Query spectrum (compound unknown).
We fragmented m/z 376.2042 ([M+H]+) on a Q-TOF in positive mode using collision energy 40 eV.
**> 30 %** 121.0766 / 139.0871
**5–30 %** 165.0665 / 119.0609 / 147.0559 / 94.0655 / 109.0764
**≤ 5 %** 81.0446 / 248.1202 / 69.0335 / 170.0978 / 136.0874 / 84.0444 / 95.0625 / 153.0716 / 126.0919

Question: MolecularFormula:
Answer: C20H26FN3O3
Question: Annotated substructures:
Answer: amide; benzene ring; pyrazole; aryl fluoride
Question: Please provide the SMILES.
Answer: CC(CNC(=O)C1CCOC1c1ccnn1C(C)C)Oc1ccccc1F
